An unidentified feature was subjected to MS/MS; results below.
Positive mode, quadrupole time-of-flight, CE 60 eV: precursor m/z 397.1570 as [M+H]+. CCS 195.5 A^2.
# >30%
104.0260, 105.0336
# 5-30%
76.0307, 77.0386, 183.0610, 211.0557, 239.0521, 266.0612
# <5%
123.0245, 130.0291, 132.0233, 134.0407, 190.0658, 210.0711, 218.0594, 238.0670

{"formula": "C22H21FN2O4", "smiles": "CCN(CC)C(=O)COC(=O)c1ccccc1-c1ncc(-c2ccc(F)cc2)o1"}
